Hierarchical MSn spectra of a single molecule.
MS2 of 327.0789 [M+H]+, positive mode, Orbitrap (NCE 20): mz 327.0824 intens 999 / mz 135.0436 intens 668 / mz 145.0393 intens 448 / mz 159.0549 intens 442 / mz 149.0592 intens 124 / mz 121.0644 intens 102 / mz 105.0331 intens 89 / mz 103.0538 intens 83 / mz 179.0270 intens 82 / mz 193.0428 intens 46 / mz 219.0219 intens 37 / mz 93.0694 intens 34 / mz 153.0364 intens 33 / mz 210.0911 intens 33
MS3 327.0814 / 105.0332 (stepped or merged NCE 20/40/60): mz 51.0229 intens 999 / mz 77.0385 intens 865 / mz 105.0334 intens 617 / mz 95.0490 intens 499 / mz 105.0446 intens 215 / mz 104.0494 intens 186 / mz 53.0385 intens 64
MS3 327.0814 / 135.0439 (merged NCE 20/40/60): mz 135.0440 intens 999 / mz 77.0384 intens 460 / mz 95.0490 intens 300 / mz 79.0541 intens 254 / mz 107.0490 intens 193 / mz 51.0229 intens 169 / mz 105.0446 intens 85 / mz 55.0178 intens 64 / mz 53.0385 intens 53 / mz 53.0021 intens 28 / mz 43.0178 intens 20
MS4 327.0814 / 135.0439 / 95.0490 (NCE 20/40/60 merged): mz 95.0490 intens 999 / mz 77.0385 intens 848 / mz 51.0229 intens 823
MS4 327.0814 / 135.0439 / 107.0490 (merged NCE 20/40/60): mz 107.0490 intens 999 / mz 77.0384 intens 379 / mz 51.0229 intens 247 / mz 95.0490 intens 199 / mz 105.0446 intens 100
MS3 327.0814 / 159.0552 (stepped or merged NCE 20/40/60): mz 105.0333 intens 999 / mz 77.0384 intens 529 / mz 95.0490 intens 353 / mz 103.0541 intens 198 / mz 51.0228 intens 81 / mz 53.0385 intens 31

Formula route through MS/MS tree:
C17H15N2O3S+, minus C10H10N2O2S gives C7H5O+
C17H15N2O3S+, minus C9H8N2OS gives C8H7O2+, minus C2O gives C6H7O+
C17H15N2O3S+, minus C9H8N2OS gives C8H7O2+, minus CO gives C7H7O+
{"formula": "C17H14N2O3S", "smiles": "Cc1ccc(O)c(C(=O)CSc2nnc(-c3ccccc3)o2)c1", "name": "1-(2-hydroxy-5-methylphenyl)-2-[(5-phenyl-1,3,4-oxadiazol-2-yl)sulfanyl]ethanone"}
